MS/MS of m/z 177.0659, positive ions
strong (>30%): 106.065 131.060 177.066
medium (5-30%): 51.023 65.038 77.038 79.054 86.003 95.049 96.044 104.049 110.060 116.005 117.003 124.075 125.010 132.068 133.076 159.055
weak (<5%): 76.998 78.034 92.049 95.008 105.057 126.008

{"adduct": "[M+H]+", "neutral_mass": "176.0586", "formula": "C9H8N2O2", "fragments": "159.055 C9H7N2O+, 133.076 C8H9N2+, 132.068 C8H8N2+, 131.060 C8H7N2+", "rdbe": "7", "groups": "carboxylic acid; pyridine; pyrazole", "smiles": "Cc1cccn2ncc(C(=O)O)c12", "instrument": "Orbitrap ID-X, MSn scans merged into one pseudo-MS2", "collision_energy": "NCE 20/40/45/60 merged"}
